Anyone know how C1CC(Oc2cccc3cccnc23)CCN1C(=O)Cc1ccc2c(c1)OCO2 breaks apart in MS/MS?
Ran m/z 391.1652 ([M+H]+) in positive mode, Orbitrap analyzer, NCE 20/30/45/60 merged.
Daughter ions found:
|| m/z || RA || annotation ||
|| 55.0541 || 14 || C4H7+ ||
|| 56.0494 || 20 || C3H6N+ ||
|| 67.0541 || 2 || C5H7+ ||
|| 84.0806 || 100 || C5H10N+ ||
|| 118.0650 || 3 || C8H8N+ ||
|| 135.0440 || 20 || C8H7O2+ ||
|| 146.0599 || 21 || C9H8NO+ ||
|| 176.0706 || 20 || C10H10NO2+ ||
|| 204.0655 || 17 || C11H10NO3+ ||
|| 246.1125 || 10 || C14H16NO3+ ||
|| 391.1647 || 96 || C23H23N2O4+ ||
